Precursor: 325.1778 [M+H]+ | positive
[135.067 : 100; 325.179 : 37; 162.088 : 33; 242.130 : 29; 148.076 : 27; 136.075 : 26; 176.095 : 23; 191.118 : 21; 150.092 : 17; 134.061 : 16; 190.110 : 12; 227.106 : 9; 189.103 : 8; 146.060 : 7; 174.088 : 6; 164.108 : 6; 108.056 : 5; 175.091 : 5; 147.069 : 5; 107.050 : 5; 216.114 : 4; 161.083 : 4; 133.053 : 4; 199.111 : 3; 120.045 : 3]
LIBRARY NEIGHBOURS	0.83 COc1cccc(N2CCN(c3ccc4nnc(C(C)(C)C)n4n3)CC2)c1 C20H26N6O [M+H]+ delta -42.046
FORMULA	C17H20N6O
PRECURSOR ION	C17H21N6O+
SMILES	c12ccc(N3CCN(c4cccc(OC)c4)CC3)nn1c(C)nn2
NAME	1-(3-methoxyphenyl)-4-{3-methyl-[1,2,4]triazolo[4,3-b]pyridazin-6-yl}piperazine
INSTRUMENT	Bruker timsTOF Pro 2
COLLISION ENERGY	40 eV
CCS	183.7
